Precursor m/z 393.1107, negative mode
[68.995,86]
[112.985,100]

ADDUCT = [M+Cl]-
CANDIDATE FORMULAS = C20H22O6 (-0.9 ppm), C13H28ClFN4S2 (-4.2 ppm), C13H19F5N4O2 (-4.2 ppm); 41 CHNOPSFCl formulas within 5 ppm
FORMULA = C20H22O6
RDBE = 10
INSTRUMENT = Orbitrap ID-X
COLLISION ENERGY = NCE 60
